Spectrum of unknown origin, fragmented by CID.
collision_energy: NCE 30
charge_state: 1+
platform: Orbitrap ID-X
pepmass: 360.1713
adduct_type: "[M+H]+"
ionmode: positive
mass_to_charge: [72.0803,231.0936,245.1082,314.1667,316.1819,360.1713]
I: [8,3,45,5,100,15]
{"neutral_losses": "CO2 (carbon dioxide) to 316.1819", "formula": "C19H22FN3O3", "name": "Enrofloxacin", "smiles": "CCN1CCN(c2cc3c(cc2F)c(=O)c(C(=O)O)cn3C2CC2)CC1"}
